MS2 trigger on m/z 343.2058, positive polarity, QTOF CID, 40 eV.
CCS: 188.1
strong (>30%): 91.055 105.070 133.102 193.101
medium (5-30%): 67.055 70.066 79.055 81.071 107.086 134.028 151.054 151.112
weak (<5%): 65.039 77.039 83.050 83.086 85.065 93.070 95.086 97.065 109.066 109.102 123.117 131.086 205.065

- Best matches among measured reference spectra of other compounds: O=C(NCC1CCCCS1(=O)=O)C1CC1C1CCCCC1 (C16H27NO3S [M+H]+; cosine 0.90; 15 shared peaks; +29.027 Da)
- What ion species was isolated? [M+H]+
- Possible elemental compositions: C17H27F5O (+0.9 ppm), C17H30N2O3S (+2.4 ppm), C16H29F3O4 (-9.6 ppm); 37 CHNOPSFCl formulas within 10 ppm
- From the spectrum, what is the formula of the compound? C17H30N2O3S
- Give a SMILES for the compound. CC(C)NS(=O)(=O)C1CCN(C(=O)C2CC2C2CCCCC2)C1
- Name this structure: 1-(2-cyclohexylcyclopropanecarbonyl)-N-(propan-2-yl)pyrrolidine-3-sulfonamide
